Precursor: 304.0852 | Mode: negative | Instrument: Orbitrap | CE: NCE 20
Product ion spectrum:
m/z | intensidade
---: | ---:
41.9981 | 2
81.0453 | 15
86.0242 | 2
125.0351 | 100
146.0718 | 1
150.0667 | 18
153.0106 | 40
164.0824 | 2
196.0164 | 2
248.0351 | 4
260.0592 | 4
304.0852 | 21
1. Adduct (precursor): [M-H]-
2. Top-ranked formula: C15H16ClN3O2
3. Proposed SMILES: c1(C2CN(C(=O)c3cc(C)[nH]n3)CCO2)ccc(Cl)cc1
